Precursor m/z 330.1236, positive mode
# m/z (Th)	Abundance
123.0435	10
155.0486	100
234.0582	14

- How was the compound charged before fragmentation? [M+H]+
- Formula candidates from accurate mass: C20H15N3O2 (-0.3 ppm), C9H20FN5O5S (-1.8 ppm), C13H15N9S (-2.4 ppm), C10H21FN3O6P (+3.4 ppm), C17H16FN3O3 (-3.8 ppm); 30 CHNOPSFCl formulas within 5 ppm
- what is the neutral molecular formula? C20H15N3O2
- Proposed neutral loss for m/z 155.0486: C9H9N3O
- Proposed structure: O=C(NCc1n[nH]c(=O)c2ccccc12)c1ccc2ccccc2c1
- Which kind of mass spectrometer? Orbitrap ID-X
- Energy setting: 30% (normalized)
